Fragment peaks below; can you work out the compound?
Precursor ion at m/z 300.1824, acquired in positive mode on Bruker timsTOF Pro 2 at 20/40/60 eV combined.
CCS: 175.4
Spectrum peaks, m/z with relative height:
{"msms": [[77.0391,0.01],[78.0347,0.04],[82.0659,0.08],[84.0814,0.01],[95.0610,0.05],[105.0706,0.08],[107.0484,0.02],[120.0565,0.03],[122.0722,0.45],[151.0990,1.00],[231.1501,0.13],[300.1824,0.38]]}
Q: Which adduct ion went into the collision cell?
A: [M+H]+
Q: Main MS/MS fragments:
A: 231.1501 C14H19N2O+; 151.0990 C7H11N4+; 122.0722 C6H8N3+; 120.0565 C6H6N3+; 105.0706 C8H9+; 95.0610 C5H7N2+; 82.0659 C5H8N+; 78.0347 C5H4N+
Q: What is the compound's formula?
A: C16H21N5O
Q: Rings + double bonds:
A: 9
Q: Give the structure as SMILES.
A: Cc1cccc(CNC(=O)CN2CCCC2c2nnc[nH]2)c1
